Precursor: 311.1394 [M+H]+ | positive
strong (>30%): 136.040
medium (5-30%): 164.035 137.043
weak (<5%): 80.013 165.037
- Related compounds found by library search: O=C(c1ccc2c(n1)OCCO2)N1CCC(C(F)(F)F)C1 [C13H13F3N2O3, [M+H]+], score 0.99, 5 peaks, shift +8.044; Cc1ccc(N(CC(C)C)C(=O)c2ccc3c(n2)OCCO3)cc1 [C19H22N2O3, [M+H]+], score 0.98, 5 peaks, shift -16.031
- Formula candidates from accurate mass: C18H18N2O3 (+1.2 ppm), C14H22F3O2P (+3.8 ppm), C15H25ClF2S (-4.0 ppm), C8H19ClF4N6 (+8.2 ppm), C14H14N8O (+9.9 ppm); 40 CHNOPSFCl formulas within 10 ppm
- Write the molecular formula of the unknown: C18H18N2O3
- Precursor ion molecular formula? C18H19N2O3+
- Key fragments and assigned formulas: 164.035 C8H6NO3+; 136.040 C7H6NO2+
- Compound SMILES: O=C(c1ccc2c(n1)OCCO2)N1CCC(c2ccccc2)C1
- Which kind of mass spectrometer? Bruker timsTOF Pro 2
- CE: 40 eV
- CCS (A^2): 173.1
